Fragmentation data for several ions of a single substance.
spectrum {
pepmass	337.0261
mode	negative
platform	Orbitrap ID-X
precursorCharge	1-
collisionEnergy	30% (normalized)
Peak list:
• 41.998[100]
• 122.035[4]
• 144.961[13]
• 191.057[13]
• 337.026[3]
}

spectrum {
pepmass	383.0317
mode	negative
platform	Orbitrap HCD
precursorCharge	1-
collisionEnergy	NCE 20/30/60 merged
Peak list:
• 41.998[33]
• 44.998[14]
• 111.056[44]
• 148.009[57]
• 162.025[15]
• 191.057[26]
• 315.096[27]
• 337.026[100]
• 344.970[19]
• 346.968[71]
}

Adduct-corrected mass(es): 338.0334 from 337.0261 as [M-H]-; 338.0335 from 383.0317 as [M+HCOO]-.
Formula	C14H12Cl2N4O2
Fragments	from the [M-H]- precursor, 191.057 C8H7N4O2-, 144.961 C6H3Cl2-, 122.035 C5H4N3O-, 41.998 CNO-
Smiles	O=C(NCCNC(=O)c1ccc(Cl)cc1Cl)c1cnccn1
